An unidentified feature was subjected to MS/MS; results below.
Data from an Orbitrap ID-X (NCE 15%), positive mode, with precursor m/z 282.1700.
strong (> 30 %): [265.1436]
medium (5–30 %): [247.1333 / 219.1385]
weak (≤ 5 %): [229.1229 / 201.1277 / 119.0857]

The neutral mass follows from [M+NH4]+ as 282.1700 - 18.0338 = 264.1362 Da.
Note: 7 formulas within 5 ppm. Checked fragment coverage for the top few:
C15H20O4 +0.1 ppm, 90%
C13H22F2OS +0.9 ppm, 90%
C10H21ClN4O2 +3.3 ppm, 89%
C9H21N4O3P +4.0 ppm, 91%
Equal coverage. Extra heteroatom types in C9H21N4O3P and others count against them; C15H20O4 stands (+0.1 ppm, RDBE 6).
Consistent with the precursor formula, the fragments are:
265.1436 C15H21O4+, loss of ammonia from the adduct (H3N)
247.1333 C15H19O3+, loss of H5NO
219.1385 C14H19O2+, loss of CH5NO2
The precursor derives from (4R)-3-methylidene-4-[(E)-3-methyl-4-(4-methyl-5-oxooxolan-2-yl)but-2-enyl]oxolan-2-one (C15H20O4), SMILES C=C1C(=O)OCC1CC=C(C)CC1CC(C)C(=O)O1.
